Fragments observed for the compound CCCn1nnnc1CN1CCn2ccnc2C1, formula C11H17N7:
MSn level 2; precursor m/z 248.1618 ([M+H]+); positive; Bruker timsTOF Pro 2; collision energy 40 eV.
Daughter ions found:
{"mass": [81.0456,83.0623,95.0612,96.0692,107.0614,109.0771,122.0721,134.0720,136.0877,163.0984], "rel": [4,8,16,7,17,45,3,3,100,6]}
Collision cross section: 155.9
